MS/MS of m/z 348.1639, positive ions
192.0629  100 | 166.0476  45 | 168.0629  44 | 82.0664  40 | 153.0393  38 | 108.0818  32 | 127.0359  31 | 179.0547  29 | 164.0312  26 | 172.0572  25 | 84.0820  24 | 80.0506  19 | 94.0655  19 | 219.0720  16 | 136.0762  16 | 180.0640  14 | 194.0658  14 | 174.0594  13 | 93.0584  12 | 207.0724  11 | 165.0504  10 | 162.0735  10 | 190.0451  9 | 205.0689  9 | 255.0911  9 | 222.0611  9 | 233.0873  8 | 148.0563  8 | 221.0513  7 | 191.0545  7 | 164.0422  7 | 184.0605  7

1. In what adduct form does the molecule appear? [M+H]+
2. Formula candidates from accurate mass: C19H23ClFN3 (+0.5 ppm), C9H26FN7O2S2 (-2.1 ppm), C17H19F2N5O (+2.5 ppm), C13H27F2NO5S (-3.4 ppm), C14H26ClN5OS (+5.7 ppm); 47 CHNOPSFCl formulas within 10 ppm
3. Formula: C17H19F2N5O
4. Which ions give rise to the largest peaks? 166.0476 C9H6F2N+; 164.0312 C9H4F2N+; 153.0393 C8H5F2N+; 127.0359 C7H5F2+; 84.0820 C5H10N+; 82.0664 C5H8N+
5. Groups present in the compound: amide; secondary amine; benzene ring; piperidine; aryl fluoride
6. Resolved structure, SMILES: Cc1c(C(=O)N2CCc3c(F)cc(F)cc32)nnn1C1CCNCC1
7. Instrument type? Bruker timsTOF Pro 2
8. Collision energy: 60 eV
9. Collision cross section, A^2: 191.9
